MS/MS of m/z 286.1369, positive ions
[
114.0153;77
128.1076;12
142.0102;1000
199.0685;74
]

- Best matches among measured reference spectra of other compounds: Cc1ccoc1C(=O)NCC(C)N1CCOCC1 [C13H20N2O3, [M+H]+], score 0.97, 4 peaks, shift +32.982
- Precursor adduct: [M+H]+
- What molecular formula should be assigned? C13H17F2N3O2
- Precursor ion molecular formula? C13H18F2N3O2+
- Identify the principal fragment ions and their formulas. 199.0685 C9H9F2N2O+; 142.0102 C6H2F2NO+; 114.0153 C5H2F2N+
- 2D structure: CC(CNC(=O)c1c(F)cncc1F)N1CCOCC1
- Which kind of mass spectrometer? Bruker timsTOF Pro 2
- Which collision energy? 40 eV
